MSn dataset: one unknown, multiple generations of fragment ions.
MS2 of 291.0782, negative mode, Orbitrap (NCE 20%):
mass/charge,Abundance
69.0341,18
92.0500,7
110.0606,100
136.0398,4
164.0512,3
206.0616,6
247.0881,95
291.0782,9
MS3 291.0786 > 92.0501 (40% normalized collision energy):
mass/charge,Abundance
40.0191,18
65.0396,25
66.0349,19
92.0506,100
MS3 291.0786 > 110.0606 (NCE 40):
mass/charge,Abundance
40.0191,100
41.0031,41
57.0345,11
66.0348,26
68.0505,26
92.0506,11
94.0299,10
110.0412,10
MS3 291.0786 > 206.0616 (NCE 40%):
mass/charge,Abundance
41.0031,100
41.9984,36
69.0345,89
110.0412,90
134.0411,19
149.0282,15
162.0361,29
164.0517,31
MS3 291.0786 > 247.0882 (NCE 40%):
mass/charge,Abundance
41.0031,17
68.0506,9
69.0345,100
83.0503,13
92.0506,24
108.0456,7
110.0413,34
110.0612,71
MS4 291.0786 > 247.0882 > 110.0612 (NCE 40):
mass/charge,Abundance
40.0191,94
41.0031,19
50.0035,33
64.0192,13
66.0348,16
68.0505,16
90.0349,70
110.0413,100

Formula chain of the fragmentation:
C14H12FN2O4- -(C8H6FNO4)-> C6H6N-
C14H12FN2O4- -(C8H4FNO3)-> C6H8NO-
C14H12FN2O4- -(CO2)-> C13H12FN2O2- -(C7H4FNO)-> C6H8NO-
1. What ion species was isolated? [M-H]-
2. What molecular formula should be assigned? C14H13FN2O4
3. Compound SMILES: Cc1noc(C)c1CC(=O)Nc1ccc(F)c(C(=O)O)c1
